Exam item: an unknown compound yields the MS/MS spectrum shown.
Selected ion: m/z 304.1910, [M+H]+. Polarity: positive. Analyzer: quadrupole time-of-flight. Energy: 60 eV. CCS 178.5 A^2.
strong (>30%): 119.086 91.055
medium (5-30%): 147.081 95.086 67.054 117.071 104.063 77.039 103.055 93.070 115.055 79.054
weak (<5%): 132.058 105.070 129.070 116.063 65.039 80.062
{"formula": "C18H25NO3", "smiles": "Cc1cc2c(cc1C)OC(C(=O)NC1CCC(CO)CC1)C2"}
